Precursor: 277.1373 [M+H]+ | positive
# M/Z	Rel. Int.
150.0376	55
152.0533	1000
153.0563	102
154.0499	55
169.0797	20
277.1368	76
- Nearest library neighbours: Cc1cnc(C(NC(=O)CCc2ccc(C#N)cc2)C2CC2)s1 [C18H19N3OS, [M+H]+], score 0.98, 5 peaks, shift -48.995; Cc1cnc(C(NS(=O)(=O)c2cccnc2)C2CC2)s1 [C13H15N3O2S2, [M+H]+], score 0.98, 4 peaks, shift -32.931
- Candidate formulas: C15H20N2OS (+1.4 ppm), C14H25ClOS (-5.2 ppm), C15H17FN2O2 (+9.5 ppm); 22 CHNOPSFCl formulas within 10 ppm
- What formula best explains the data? C15H20N2OS
- Exercise: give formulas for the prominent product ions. 152.0533 C8H10NS+, 150.0376 C8H8NS+
- Molecule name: 2-(cyclopent-2-en-1-yl)-N-[cyclopropyl(4-methyl-1,3-thiazol-2-yl)methyl]acetamide
- Canonical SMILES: Cc1csc(C(NC(=O)CC2C=CCC2)C2CC2)n1
- Which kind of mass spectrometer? Bruker timsTOF Pro 2
- Collision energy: 20 eV
- Collision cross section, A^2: 164.1
